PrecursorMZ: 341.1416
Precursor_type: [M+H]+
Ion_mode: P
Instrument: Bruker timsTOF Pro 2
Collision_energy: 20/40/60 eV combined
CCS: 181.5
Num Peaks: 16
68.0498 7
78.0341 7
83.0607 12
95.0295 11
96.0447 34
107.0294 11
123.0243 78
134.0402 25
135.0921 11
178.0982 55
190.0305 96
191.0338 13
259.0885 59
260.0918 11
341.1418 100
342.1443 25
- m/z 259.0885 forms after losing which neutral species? C4H6N2
- State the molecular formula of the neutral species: C18H17FN4O2
- Deduced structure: Cc1cnn(C2CCN(C(=O)c3cc(-c4ccccc4F)on3)C2)c1
